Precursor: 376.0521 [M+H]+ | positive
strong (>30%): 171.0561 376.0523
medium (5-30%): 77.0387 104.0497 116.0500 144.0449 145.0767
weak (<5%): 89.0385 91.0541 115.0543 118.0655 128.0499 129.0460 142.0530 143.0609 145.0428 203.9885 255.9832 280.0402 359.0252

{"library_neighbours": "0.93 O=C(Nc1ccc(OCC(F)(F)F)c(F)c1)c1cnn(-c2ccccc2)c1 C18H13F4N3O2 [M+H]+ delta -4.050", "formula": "C17H14ClN3O3S", "fragments": "171.0561 C10H7N2O+; 145.0767 C9H9N2+; 77.0387 C6H5+", "diagnostic_ions": "77.0387 = phenyl", "groups": "amide, sulfone, benzene ring, pyrazole, aryl chloride", "smiles": "CS(=O)(=O)c1cc(NC(=O)c2cnn(-c3ccccc3)c2)ccc1Cl", "instrument": "Bruker timsTOF Pro 2", "collision_energy": "stepped 20/40/60 eV", "ccs": "180.2"}
